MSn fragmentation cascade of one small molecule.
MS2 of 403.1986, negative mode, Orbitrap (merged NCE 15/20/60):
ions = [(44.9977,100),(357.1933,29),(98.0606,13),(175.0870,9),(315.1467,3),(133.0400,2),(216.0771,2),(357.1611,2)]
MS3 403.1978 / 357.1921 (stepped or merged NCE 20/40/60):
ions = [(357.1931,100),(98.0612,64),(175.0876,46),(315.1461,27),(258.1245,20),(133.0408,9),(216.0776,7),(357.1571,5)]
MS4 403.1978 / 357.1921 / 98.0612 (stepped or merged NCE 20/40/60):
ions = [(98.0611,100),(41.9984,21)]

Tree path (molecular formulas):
C20H27N4O5-, minus CH2O2 gives C19H25N4O3-, minus C14H17N3O2 gives C5H8NO-
Adduct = [M+HCOO]-
Formula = C19H26N4O3
Smiles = CC(CNC(=O)c1ccc2c(c1)NC(=O)CCN2C)N1CCCCC1=O
